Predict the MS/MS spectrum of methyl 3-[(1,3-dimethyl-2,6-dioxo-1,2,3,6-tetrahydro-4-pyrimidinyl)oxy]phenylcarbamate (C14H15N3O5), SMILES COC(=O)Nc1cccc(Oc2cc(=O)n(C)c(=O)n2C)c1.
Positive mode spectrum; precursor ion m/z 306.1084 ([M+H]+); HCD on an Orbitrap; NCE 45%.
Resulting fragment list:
strong (>30%): 82.0286 217.0609 [C11H9N2O3+] 274.0824 [C13H12N3O4+]
medium (5-30%): 135.0314 [C7H5NO2+] 136.0392 [C7H6NO2+] 162.0186
weak (<5%): 150.0914 157.0607 [C6H9N2O3+] 175.0503 178.0500 262.1186 [C13H16N3O3+] 306.1086 [C14H16N3O5+]
